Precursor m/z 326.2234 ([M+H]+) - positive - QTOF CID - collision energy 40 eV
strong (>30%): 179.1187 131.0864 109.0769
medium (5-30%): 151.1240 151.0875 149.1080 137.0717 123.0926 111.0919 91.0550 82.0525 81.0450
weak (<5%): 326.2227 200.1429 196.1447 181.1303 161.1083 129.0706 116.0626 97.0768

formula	C20H27N3O
smiles	c1ccc2c(c1)CCC(NC1CCCOC1c1nccn1CC)C2
